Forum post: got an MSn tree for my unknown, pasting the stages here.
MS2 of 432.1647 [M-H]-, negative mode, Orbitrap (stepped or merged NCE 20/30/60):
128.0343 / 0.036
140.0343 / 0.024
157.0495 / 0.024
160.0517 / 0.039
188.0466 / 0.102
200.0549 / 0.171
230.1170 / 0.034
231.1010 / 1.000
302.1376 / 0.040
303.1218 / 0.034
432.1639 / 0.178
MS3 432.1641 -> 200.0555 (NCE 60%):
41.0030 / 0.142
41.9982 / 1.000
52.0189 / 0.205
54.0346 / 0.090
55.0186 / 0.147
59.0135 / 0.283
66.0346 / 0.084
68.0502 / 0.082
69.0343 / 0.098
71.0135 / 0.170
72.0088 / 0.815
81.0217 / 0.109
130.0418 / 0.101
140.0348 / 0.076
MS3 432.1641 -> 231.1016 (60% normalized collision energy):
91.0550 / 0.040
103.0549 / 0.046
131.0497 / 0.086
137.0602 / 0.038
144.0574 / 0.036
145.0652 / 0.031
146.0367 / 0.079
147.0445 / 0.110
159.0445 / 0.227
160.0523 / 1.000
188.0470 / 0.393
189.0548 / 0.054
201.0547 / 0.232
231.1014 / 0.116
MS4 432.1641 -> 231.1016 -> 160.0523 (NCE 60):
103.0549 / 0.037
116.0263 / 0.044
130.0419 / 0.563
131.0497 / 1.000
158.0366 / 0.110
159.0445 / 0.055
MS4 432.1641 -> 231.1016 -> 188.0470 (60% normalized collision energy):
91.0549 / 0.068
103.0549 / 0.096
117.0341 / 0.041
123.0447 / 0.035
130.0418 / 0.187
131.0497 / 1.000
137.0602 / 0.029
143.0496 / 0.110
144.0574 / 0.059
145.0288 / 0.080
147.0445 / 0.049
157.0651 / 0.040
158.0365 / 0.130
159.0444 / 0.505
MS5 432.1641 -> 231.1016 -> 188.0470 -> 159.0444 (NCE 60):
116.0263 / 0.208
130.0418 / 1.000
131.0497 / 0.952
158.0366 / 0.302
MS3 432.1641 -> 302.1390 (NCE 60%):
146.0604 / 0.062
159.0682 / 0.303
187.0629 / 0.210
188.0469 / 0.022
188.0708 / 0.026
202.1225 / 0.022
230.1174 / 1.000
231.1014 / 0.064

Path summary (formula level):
C22H26NO8- -(C14H16O3)-> C8H10NO5-
C22H26NO8- -(C8H11NO5)-> C14H15O3- -(C4H7O)-> C10H8O2-
C22H26NO8- -(C8H11NO5)-> C14H15O3- -(C3H7)-> C11H8O3- -(CHO)-> C10H7O2-
C22H26NO8- -(C5H6O4)-> C17H20NO4-
formula	C22H27NO8
class	Carboxylic acids and derivatives
name	EiM07-16994
smiles	CCCCc1cc(=O)oc2c(C)c(OC(C)C(=O)NC(CCC(=O)O)C(=O)O)ccc12
